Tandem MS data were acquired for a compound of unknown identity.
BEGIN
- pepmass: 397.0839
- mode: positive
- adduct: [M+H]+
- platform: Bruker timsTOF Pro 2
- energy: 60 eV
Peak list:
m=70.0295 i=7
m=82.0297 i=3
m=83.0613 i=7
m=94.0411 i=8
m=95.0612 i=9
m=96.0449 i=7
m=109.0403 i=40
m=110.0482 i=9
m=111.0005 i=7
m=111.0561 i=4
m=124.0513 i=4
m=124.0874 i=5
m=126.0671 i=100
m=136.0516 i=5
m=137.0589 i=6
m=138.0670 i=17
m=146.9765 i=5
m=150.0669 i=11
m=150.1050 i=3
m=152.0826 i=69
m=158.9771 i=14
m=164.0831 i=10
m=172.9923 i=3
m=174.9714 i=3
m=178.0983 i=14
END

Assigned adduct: [M+H]+. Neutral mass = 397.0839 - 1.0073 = 396.0766 Da.
formula_candidates=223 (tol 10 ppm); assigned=C17H18Cl2N4O3; error=+2.6 ppm; rdbe=10
Fragments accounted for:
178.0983 C9H12N3O+, loss of C8H7Cl2NO2
158.9771 C7H5Cl2+, loss of C10H14N4O3
152.0826 C7H10N3O+, loss of C10H9Cl2NO2
150.0669 C7H8N3O+, loss of C10H11Cl2NO2
138.0670 C6H8N3O+, loss of C11H11Cl2NO2
126.0671 C5H8N3O+, loss of C12H11Cl2NO2
109.0403 C5H5N2O+, loss of C12H14Cl2N2O2
Substructures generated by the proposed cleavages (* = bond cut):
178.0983 *CCN(CC*)c1nccc(OC)n1
158.9771 *C(*)c1cccc(Cl)c1Cl
126.0671 *N(*)c1nccc(OC)n1
109.0403 *c1nccc(OC)n1
Assigned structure COc1ccnc(N2CCN(C(C(=O)O)c3cccc(Cl)c3Cl)CC2)n1; molecular formula C17H18Cl2N4O3.
